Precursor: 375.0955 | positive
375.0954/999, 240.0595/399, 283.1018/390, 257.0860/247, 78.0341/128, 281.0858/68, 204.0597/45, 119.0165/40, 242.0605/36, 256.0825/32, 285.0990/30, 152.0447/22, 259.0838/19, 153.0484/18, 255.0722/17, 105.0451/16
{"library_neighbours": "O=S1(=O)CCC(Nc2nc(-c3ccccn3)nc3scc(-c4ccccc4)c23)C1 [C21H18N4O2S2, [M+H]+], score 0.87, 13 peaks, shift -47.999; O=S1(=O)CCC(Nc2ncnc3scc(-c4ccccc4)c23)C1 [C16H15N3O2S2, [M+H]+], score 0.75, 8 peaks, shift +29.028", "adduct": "[M+H]+", "candidate_formulas": "C15H25Cl2FO3S (-0.9 ppm), C11H17F3N4O5S (+2.8 ppm), C17H18N4O2S2 (+3.0 ppm), C9H21Cl2N8O2P (-5.3 ppm), C16H17ClF2N2O4 (+10.0 ppm); 157 CHNOPSFCl formulas within 10 ppm", "formula": "C17H18N4O2S2", "fragments": "283.1018 C15H15N4S+; 257.0860 C13H13N4S+; 240.0595 C13H10N3S+", "smiles": "Cc1sc2nc(-c3cccnc3)nc(NC3CCS(=O)(=O)C3)c2c1C", "instrument": "Bruker timsTOF Pro 2", "collision_energy": "stepped 20/40/60 eV", "ccs": "183.7"}
